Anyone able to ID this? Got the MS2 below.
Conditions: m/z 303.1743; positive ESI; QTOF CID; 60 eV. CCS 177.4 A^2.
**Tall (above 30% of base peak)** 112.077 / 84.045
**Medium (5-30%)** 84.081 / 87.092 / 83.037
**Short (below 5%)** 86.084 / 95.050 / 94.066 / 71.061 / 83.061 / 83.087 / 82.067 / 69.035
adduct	[M+H]+
fragments	112.077 C6H10NO+; 87.092 C4H11N2+; 86.084 C4H10N2+; 84.081 C5H10N+; 84.045 C4H6NO+; 83.037 C4H5NO+
formula	C14H26N2O3S
rdbe	3
smiles	CCN1CC(NS(=O)(=O)CCC2CCCCC2)CC1=O
